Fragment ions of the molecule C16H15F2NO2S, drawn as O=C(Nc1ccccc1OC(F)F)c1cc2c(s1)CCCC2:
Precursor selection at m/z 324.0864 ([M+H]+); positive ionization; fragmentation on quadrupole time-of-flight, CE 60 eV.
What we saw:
Mass | rel_int | assignment
165.037 | 100 | 
137.006 | 20 | 
103.054 | 18 | 
97.011 | 17 | C5H5S+
137.043 | 15 | 
77.039 | 15 | C6H5+
91.054 | 14 | 
93.070 | 13 | 
104.062 | 12 | 
109.011 | 12 | C6H5S+
79.054 | 7 | C6H7+
167.034 | 6 | 
